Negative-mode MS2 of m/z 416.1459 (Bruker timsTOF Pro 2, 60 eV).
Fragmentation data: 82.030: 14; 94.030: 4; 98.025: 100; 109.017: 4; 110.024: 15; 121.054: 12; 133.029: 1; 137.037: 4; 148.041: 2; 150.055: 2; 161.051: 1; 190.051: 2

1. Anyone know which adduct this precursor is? [M+HCOO]-
2. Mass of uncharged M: 371.1481
3. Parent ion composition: C20H22N3O7-
4. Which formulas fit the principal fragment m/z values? 137.037 C6H5N2O2-, 121.054 C7H7NO-, 110.024 C5H4NO2-, 109.017 C5H3NO2-, 98.025 C4H4NO2-, 94.030 C5H4NO-, 82.030 C4H4NO-
5. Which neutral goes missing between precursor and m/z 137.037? C14H17NO5
6. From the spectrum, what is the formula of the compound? C19H21N3O5
7. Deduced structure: COc1ccc(C)cc1N1CC(C(=O)NCc2ccc(C(N)=O)o2)CC1=O
